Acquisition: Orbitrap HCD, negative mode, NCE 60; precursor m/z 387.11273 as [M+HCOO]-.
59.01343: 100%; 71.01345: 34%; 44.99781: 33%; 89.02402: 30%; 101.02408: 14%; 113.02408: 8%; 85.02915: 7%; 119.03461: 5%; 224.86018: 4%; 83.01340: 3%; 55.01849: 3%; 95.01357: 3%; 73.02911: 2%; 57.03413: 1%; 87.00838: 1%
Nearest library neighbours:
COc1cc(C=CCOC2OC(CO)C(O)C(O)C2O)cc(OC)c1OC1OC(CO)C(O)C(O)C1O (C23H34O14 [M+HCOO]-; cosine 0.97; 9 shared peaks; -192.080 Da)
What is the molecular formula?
C12H22O11
Lost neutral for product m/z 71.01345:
C10H20O11
Structure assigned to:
trehalose
Report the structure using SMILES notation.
O1C(CO)C(O)C(O)C(O)C1OC1OC(CO)C(O)C(O)C1O
List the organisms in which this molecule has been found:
Caenorhabditis elegans, Streptomyces coelicolor, Streptomyces albidoflavus, Phellinus igniarius and 3 more
